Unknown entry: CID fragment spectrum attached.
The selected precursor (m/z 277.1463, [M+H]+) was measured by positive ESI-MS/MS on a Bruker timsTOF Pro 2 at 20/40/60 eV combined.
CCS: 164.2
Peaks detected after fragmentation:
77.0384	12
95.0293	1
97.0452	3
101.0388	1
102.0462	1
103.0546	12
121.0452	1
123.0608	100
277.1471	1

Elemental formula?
C14H17FN4O
Any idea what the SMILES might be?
CCCc1nc(C(N)=O)nn1Cc1ccc(F)cc1C
